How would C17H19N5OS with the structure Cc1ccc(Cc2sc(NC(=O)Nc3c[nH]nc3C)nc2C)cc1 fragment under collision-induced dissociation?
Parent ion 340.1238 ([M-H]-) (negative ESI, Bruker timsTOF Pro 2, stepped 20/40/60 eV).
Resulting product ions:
- above 30% of base peak: 112.0096 [C4H4N2S-], 122.0358 [C5H4N3O-], 217.0795 [C12H13N2S-]
- 5-30%: 340.1240 [C17H18N5OS-]
- below 5%: 69.9875
Collision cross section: 218.0
